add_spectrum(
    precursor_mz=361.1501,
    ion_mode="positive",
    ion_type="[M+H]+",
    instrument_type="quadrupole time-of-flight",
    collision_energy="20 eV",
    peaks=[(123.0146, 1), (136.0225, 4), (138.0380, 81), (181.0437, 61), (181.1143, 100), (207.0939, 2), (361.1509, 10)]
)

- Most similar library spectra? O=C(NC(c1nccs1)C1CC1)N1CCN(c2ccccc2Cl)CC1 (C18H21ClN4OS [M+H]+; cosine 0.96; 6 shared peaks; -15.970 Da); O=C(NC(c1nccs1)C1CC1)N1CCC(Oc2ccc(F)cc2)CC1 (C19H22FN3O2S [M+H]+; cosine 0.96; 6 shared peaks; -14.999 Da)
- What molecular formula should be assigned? C18H21FN4OS
- Major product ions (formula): 181.1143 C10H14FN2+; 181.0437 C8H9N2OS+
- Which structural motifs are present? aniline nitrogen, urea, benzene ring, piperazine, thiazole, aryl fluoride
- Resolved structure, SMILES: O=C(NC(c1nccs1)C1CC1)N1CCN(c2ccccc2F)CC1
